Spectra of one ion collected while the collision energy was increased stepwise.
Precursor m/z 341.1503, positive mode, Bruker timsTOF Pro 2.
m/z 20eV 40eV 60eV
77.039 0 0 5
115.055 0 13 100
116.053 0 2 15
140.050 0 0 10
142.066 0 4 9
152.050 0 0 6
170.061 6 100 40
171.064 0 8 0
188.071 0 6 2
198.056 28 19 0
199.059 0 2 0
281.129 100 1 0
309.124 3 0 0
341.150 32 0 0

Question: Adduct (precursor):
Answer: [M+H]+
Question: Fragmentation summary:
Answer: 281.129 C17H17N2O2+, 198.056 C12H8NO2+, 170.061 C11H8NO+, 140.050 C10H6N+
Question: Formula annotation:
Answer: C19H20N2O4
Question: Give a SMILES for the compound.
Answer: COC(=O)C1(C)CCCN1C(=O)c1ccc(Oc2ccccc2)cn1
